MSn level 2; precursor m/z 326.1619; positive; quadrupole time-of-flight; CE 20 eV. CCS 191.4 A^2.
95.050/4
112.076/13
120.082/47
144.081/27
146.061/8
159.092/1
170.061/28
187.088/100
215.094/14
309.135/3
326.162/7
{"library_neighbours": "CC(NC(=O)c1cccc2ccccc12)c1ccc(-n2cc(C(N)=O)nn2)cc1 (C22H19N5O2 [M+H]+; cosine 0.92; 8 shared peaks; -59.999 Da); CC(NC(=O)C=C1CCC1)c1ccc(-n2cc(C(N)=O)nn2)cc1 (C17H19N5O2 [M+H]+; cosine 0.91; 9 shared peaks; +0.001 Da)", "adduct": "[M+H]+", "formula": "C17H19N5O2", "precursor_ion": "C17H20N5O2+", "fragments": "309.135 C17H17N4O2+, 215.094 C11H11N4O+, 170.061 C11H8NO+, 146.061 C9H8NO+, 144.081 C10H10N+, 120.082 C8H10N+, 112.076 C6H10NO+, 95.050 C6H7O+", "smiles": "N(C(=O)C1=CCCC1)C(C)c1ccc(-n2cc(C(N)=O)nn2)cc1"}
